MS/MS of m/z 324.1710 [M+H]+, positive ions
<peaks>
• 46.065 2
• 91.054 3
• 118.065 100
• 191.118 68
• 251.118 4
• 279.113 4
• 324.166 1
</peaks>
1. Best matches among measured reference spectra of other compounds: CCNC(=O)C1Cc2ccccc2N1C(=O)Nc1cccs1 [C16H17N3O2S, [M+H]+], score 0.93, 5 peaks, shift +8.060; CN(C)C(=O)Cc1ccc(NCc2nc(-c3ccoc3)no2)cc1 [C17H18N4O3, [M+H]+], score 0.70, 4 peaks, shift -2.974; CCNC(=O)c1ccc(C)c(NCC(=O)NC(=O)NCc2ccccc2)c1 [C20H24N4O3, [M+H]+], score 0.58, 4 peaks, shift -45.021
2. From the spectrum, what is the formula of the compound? C19H21N3O2
3. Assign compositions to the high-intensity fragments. 251.118 C16H15N2O+; 191.118 C11H15N2O+; 118.065 C8H8N+
4. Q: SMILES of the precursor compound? CCNC(=O)C1Cc2ccccc2N1C(=O)NCc1ccccc1
5. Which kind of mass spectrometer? Orbitrap ID-X
6. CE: stepped or merged NCE 15/20/60
